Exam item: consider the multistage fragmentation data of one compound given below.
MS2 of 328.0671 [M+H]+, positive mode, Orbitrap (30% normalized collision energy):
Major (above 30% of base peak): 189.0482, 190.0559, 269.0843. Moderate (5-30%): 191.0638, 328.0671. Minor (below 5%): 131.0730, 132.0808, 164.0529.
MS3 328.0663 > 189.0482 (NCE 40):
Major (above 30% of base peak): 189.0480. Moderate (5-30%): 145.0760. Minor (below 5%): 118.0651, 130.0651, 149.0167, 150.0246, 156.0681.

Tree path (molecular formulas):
C17H15ClN3S+ -(C7H6ClN)-> C10H9N2S+
FORMULA	C17H14ClN3S
SMILES	c1(=NN=Cc2ccccc2Cl)scc(C)n1-c1ccccc1
